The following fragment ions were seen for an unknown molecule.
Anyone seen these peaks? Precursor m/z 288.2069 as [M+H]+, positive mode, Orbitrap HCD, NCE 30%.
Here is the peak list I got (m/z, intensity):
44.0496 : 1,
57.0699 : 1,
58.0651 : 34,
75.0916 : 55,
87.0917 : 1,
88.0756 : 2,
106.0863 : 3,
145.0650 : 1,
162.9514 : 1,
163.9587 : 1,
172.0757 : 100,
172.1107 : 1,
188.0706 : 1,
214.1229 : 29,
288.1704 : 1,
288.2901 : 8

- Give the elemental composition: C17H25N3O
- Present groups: primary amine; tertiary amine; benzene ring
- Suggested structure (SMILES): CC(C)Oc1ccc(-c2c[nH]cc2CN(C)CCN)cc1
